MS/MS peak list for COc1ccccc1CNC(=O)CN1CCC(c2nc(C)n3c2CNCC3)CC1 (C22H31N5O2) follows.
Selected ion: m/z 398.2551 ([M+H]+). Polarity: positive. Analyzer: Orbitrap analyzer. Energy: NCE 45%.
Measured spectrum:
strong (>30%): 70.0649 [C4H8N+] 233.1761 [C13H21N4+] 121.0646 [C8H9O+]
medium (5-30%): 96.0805 [C6H10N+] 192.1493 [C11H18N3+] 94.0649 [C6H8N+] 190.1338 [C11H16N3+] 149.1072 [C9H13N2+] 398.2548 [C22H32N5O2+]
weak (<5%): 166.1337 [C9H16N3+] 204.1496 [C12H18N3+] 93.0697 [C7H9+] 91.0541 [C7H7+] 259.1439 [C15H19N2O2+] 42.0338 [C2H4N+] 178.1336 [C10H16N3+]
